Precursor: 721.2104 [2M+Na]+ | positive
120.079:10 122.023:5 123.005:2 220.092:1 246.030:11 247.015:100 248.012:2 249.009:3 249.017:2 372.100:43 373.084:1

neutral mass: 349.1096
formula: C16H19N3O4S
precursor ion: C32H38N6NaO8S2+
fragments: 122.023 C6H4NO2+, 120.079 C6H11NNa+
smiles: O=C(CCc1nc(-c2cccs2)no1)NC1(C(=O)O)CCCCC1
instrument: Bruker timsTOF Pro 2
collision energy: 60 eV
ccs: 251.8
